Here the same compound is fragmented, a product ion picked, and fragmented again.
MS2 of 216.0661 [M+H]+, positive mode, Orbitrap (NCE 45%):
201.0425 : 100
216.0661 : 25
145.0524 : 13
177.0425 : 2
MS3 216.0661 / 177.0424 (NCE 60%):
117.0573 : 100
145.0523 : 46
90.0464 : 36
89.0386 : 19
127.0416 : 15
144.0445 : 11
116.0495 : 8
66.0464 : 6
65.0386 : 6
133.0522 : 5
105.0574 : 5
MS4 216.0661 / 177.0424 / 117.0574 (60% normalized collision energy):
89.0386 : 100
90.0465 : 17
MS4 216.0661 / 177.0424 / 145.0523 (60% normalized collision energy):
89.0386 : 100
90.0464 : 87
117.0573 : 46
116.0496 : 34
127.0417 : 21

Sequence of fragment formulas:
C12H10NO3+, minus C3H3 gives C9H7NO3+, minus CO3 gives C8H7N+
C12H10NO3+, minus C3H3 gives C9H7NO3+, minus O2 gives C9H7NO+
formula	C12H9NO3
name	Robustine
smiles	n1c2occc2c(OC)c2cccc(O)c12
